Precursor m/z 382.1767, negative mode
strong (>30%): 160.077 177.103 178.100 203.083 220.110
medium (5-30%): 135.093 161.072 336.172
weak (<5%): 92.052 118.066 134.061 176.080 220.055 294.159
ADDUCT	[M+HCOO]-
FORMULA	C20H23N3O2
GROUPS	amide; urea; benzene ring
SMILES	O=C(NC1Cc2ccccc2C1)NC(C)c1cccc(NC(C)=O)c1
NAME	N-[3-(1-{[(2,3-dihydro-1H-inden-2-yl)carbamoyl]amino}ethyl)phenyl]acetamide
INSTRUMENT	Bruker timsTOF Pro 2
COLLISION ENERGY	40 eV
CCS	197.9
